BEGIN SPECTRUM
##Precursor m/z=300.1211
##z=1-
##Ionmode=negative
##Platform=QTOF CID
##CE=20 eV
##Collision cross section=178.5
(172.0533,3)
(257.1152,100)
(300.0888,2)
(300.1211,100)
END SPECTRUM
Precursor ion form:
[M-H]-
Formulas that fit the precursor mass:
C13H15N7O2 (-1.2 ppm), C18H20FNS (-5.6 ppm), C11H14F3N7 (+7.0 ppm); 31 CHNOPSFCl formulas within 10 ppm
Elemental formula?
C13H15N7O2
Annotation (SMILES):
Cc1nnnn1-c1cccc(NCC(=O)N2CCNC2=O)c1
Annotated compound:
1-(2-{[3-(5-methyl-1H-1,2,3,4-tetrazol-1-yl)phenyl]amino}acetyl)imidazolidin-2-one
